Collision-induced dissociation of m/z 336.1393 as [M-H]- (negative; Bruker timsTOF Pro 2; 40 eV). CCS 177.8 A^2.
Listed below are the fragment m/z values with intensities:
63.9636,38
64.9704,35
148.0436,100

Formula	C16H23N3O3S
Smiles	O=C(c1ccccn1)N1CCCC(S(=O)(=O)NC2CCCC2)C1
